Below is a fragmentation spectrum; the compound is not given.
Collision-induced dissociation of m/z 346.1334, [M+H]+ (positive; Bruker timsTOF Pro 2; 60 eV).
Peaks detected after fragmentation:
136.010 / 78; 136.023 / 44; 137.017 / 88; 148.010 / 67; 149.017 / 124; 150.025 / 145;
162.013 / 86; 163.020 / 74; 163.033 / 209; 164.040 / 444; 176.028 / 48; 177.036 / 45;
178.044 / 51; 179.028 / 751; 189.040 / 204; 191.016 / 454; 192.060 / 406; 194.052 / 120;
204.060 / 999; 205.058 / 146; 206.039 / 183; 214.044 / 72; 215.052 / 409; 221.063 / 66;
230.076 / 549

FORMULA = C16H19N5O2S
GROUPS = methoxy; pyrrolidine; thiophene; pyrimidine
SMILES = CCc1cc2c(N3CC(OC)CC3c3nnc(C)o3)ncnc2s1
